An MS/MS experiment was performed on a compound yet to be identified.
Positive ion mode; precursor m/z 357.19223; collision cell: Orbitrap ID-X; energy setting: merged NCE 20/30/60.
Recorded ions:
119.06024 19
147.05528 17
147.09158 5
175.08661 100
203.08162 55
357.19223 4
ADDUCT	[M+H]+
FORMULA	C19H24N4O3
SMILES	CCn1c(=O)n(CC(=O)N2CCCC3C(=O)N(C)CC32)c2ccccc21
